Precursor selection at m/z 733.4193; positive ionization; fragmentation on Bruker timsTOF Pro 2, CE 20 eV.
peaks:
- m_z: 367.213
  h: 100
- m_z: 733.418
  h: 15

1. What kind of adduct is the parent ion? [2M+H]+
2. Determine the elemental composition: C21H26N4O2
3. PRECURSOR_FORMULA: C42H53N8O4+
